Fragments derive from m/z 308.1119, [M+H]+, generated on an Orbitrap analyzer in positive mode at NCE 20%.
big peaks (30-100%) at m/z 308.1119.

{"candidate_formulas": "C14H12F3N5 (+0.5 ppm), C16H18FNO2S (+1.3 ppm), C11H13F4N5O (-3.3 ppm), C13H16F3NO4 (+4.8 ppm); 16 CHNOPSFCl formulas within 5 ppm", "formula": "C14H12F3N5"}
